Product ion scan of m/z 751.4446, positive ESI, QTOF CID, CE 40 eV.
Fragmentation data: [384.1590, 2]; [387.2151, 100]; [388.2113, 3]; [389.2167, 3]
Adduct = [2M+Na]+
Formula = C22H28N4O
